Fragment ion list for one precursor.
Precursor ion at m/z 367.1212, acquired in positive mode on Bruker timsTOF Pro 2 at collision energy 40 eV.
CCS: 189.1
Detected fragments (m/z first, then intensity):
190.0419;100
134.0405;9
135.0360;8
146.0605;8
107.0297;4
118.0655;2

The [M+H]+ assignment implies a neutral mass of 367.1212 - 1.0073 = 366.1139 Da.
Mass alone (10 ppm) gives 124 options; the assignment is C19H15FN4O3, error +3.0 ppm, RDBE 14.
Breaking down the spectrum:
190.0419 C9H5FN3O+, loss of C10H11NO2
146.0605 C9H8NO+, loss of C10H8FN3O2
Structure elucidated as COC(=O)c1ccc2c(c1)CCN2C(=O)c1cnn(-c2ccc(F)cc2)n1; its formula is C19H15FN4O3.
